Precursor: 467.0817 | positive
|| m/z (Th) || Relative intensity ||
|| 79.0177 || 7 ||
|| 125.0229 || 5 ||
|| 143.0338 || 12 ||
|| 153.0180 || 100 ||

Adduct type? [M+H-H2O]+. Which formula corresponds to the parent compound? C20H20O14. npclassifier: Shikimates and Phenylpropanoids / Phenolic acids (C6-C1). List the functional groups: ester, phenol, alcohol, benzene ring. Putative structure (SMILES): O=C(OCC1OC(O)C(O)(COC(=O)c2cc(O)c(O)c(O)c2)C1O)c1cc(O)c(O)c(O)c1. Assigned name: Hamamelitannin. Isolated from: Hamamelis virginiana, Castanea crenata. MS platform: Orbitrap ID-X. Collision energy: NCE 60%.
